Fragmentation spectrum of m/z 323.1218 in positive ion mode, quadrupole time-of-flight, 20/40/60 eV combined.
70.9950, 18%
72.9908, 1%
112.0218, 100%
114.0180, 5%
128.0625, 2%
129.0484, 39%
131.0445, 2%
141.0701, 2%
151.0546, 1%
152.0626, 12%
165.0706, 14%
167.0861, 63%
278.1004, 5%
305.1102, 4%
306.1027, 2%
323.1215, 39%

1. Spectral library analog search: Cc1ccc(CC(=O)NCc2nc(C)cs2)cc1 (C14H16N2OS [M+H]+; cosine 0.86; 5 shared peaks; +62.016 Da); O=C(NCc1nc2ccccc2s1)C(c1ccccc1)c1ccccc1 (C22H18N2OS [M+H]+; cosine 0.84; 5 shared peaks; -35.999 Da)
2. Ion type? [M+H]+
3. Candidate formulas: C13H23ClF4S (0.0 ppm), C15H21ClF2O3 (-0.6 ppm), C19H18N2OS (+1.7 ppm), C11H22F4N2S2 (-4.8 ppm); 60 CHNOPSFCl formulas within 10 ppm
4. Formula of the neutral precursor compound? C19H18N2OS
5. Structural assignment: c1cc(CC(=O)NCc2csc(C)n2)ccc1-c1ccccc1
